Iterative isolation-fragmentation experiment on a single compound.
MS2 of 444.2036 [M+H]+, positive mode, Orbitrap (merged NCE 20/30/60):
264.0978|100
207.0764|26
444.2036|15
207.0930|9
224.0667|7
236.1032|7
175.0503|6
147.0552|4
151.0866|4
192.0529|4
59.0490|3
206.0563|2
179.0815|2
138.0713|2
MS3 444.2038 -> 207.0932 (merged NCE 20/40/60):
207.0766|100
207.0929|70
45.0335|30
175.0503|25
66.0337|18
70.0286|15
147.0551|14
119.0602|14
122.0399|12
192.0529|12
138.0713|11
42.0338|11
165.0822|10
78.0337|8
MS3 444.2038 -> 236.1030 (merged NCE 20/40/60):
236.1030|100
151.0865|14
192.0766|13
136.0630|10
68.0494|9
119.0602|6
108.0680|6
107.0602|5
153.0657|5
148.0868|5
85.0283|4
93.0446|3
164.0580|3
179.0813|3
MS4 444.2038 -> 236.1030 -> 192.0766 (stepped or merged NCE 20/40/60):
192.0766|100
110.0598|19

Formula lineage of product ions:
C22H27FN5O4+ -(C11H15N3O3)-> C11H12FN2O+
C22H27FN5O4+ -(C11H13FN2O)-> C11H14N3O3+ -(C2H4O)-> C9H10N3O2+
What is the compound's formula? C22H26FN5O4. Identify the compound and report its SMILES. COCCn1c(C(=O)N2CCN(c3ccccc3F)CC2)cc2c(=O)n(C)c(=O)n(C)c21.
